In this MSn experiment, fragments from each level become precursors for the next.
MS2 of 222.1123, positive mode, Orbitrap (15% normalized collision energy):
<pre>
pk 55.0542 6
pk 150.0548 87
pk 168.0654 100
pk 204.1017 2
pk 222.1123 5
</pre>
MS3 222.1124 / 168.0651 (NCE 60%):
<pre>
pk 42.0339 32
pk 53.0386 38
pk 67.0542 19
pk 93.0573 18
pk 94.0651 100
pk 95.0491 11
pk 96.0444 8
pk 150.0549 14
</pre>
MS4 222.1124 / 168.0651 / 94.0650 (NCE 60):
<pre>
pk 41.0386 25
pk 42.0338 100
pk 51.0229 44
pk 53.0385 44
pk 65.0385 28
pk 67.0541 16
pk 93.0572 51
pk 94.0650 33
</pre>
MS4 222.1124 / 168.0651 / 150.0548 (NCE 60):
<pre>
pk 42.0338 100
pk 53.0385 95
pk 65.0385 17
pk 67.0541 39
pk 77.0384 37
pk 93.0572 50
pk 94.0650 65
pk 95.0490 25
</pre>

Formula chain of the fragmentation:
C12H16NO3+, minus C4H6 gives C8H10NO3+, minus C2H2O3 gives C6H8N+
C12H16NO3+, minus C4H6 gives C8H10NO3+, minus H2O gives C8H8NO2+
ADDUCT: [M+H]+
FORMULA: C12H15NO3
SMILES: Cc1cc(C)c(C(=O)O)c(OC2CCC2)n1
